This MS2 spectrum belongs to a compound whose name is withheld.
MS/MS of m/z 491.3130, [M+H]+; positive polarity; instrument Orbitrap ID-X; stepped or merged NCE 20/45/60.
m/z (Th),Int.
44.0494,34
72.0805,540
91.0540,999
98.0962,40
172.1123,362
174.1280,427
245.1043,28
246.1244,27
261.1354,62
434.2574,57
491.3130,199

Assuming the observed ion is [M+H]+, M is 491.3130 - 1.0073 = 490.3057 Da.
Mass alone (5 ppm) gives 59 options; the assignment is C28H38N6O2, error +0.2 ppm, RDBE 13.
Reading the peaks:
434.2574 C25H32N5O2+, loss of C3H7N
261.1354 C13H17N4O2+, loss of C15H22N2
174.1280 C12H16N+, loss of C16H23N5O2
172.1123 C12H14N+, loss of C16H25N5O2
98.0962 C6H12N+, loss of C22H27N5O2
91.0540 C7H7+, loss of C21H32N6O2; benzyl/tropylium
72.0805 C4H10N+, loss of C24H29N5O2
44.0494 C2H6N+, loss of C26H33N5O2
Assigned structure COc1cc2nc(N3CCCN(C)CC3)nc(NC3CCN(Cc4ccccc4)CC3)c2cc1OC; molecular formula C28H38N6O2.
